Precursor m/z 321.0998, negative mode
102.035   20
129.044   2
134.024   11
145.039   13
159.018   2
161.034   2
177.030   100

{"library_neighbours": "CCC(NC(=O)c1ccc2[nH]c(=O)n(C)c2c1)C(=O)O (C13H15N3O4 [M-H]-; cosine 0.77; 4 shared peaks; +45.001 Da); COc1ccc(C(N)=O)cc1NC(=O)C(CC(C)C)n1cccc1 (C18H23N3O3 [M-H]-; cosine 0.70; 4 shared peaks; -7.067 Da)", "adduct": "[M-H]-", "candidate_formulas": "C17H14N4O3 (+1.5 ppm), C15H16F2N4S (+2.2 ppm), C15H19N2O4P (-3.6 ppm), C8H21Cl2FN6O2 (-5.1 ppm), C12H22F4OS2 (+7.0 ppm); 64 CHNOPSFCl formulas within 10 ppm", "formula": "C17H14N4O3", "smiles": "COc1cc(C(N)=O)ccc1NC(=O)c1cnc2ccccc2n1", "instrument": "Bruker timsTOF Pro 2", "collision_energy": "40 eV", "ccs": "179.5"}
